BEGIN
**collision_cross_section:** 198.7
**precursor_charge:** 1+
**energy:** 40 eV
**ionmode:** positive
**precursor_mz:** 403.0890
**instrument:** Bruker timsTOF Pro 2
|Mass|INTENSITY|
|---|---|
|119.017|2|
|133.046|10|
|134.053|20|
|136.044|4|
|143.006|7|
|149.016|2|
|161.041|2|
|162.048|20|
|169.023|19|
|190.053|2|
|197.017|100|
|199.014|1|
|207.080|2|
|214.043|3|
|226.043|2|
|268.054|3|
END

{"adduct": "[M+H]+", "neutral_mass": "402.0816", "precursor_ion": "C17H21ClFN2O4S+", "fragments": "143.006 C7H5ClF+; 136.044 C4H10NO2S+; 134.053 C9H7F+; 133.046 C9H6F+", "formula": "C17H20ClFN2O4S", "rdbe": "8", "groups": "amide; benzene ring; aryl fluoride; aryl chloride", "smiles": "C1(c2c(F)cccc2Cl)CC1C(=O)NCCC(=O)NC1CCS(=O)(=O)C1"}
